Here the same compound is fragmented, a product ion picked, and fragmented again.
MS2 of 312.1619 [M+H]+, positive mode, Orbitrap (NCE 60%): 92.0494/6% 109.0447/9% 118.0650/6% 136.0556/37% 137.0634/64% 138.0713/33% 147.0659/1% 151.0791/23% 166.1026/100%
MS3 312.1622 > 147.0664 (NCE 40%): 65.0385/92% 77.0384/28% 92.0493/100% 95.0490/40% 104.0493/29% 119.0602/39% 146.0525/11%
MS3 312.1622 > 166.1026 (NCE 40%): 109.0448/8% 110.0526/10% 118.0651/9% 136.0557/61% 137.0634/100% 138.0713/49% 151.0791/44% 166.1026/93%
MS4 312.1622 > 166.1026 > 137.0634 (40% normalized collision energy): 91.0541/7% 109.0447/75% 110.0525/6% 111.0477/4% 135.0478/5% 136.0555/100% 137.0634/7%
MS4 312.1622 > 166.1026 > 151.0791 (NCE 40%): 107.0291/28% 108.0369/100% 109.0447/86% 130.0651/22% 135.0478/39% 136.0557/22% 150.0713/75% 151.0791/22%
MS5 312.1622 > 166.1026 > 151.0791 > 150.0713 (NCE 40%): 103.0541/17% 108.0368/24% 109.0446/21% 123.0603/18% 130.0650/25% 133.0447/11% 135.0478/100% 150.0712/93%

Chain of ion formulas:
C17H19FN5+ -(C10H12FN)-> C7H7N4+
C17H19FN5+ -(C7H6N4)-> C10H13FN+ -(C2H5)-> C8H8FN+
C17H19FN5+ -(C7H6N4)-> C10H13FN+ -(CH3)-> C9H10FN+ -(H)-> C9H9FN+
Which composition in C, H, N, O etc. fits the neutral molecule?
C17H18FN5
Which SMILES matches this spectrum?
CCc1cc(NC(C)c2nnnn2-c2ccccc2)ccc1F
